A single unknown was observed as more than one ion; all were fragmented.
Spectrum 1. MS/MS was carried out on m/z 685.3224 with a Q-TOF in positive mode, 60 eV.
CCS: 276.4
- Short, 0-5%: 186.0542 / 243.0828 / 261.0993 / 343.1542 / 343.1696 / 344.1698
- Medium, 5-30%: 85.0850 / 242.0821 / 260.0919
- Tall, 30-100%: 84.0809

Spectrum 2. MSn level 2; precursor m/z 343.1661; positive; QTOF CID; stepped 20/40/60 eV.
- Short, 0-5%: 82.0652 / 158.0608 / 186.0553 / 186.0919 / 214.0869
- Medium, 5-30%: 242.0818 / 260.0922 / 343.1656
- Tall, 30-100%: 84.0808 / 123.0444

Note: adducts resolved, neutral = 342.1576 from 685.3224 as [2M+H]+, 342.1588 from 343.1661 as [M+H]+.
Elemental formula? C19H22N2O4
Major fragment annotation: from the [2M+H]+ precursor, 260.0919 C14H14NO4+, 242.0821 C14H12NO3+, 84.0809 C5H10N+
Which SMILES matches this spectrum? CCc1ccc(C(=O)Nc2cccc(C(=O)OC3CCNCC3)c2)o1
